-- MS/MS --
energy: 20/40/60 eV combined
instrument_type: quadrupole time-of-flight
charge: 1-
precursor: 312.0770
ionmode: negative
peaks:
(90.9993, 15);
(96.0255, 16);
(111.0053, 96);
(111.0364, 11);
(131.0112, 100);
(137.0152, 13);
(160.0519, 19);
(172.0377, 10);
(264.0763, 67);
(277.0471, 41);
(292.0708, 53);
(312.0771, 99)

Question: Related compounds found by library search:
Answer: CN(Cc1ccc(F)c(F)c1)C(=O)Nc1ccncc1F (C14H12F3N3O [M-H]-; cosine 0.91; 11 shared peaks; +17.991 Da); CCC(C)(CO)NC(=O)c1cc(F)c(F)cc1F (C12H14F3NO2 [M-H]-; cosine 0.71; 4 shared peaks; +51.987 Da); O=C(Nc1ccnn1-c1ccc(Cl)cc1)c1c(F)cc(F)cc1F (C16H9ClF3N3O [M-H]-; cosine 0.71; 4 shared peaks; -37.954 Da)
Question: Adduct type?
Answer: [M-H]-
Question: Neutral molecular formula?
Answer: C14H11F4N3O
Question: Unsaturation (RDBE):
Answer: 9
Question: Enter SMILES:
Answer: CN(Cc1cc(F)c(F)c(F)c1)C(=O)Nc1ccncc1F
